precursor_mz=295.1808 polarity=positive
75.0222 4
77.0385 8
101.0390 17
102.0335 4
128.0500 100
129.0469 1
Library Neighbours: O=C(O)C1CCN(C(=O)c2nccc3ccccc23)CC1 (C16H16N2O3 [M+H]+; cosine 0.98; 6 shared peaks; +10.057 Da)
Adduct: [M+H-H2O]+
Candidate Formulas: C19H24N2O2 (+1.0 ppm), C12H24N8S (-1.2 ppm), C13H29ClN2O4 (+8.0 ppm); 26 CHNOPSFCl formulas within 10 ppm
Formula: C19H24N2O2
Fragments: 128.0500 C9H6N+; 77.0385 C6H5+
Groups: amide; alcohol; benzene ring; pyridine; pyrrolidine
Smiles: CC(C)CC1(CO)CCCN1C(=O)c1nccc2ccccc12
Instrument: Bruker timsTOF Pro 2
Collision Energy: 60 eV
Ccs: 168.2
